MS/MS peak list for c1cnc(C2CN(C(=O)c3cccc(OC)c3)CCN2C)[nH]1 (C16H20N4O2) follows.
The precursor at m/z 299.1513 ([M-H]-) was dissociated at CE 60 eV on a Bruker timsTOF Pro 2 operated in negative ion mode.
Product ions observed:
m/z 148.0389; i 10.2; id C8H6NO2- / m/z 146.0247; i 40.3; id C8H4NO2- / m/z 143.0385; i 8.9 / m/z 122.0766; i 13.4 / m/z 122.0730; i 17.4; id C6H8N3- /
m/z 120.0582; i 35.5; id C6H6N3- / m/z 108.0593; i 10.8 / m/z 107.0553; i 19.1 / m/z 107.0490; i 100.0; id C7H7O- / m/z 106.0425; i 42.1; id C5H4N3- /
m/z 105.0324; i 14.1 / m/z 93.0367; i 14.2 / m/z 92.0261; i 23.8; id C4H2N3- / m/z 81.0447; i 13.9; id C4H5N2- / m/z 80.0372; i 33.5; id C4H4N2-
Collision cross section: 166.7
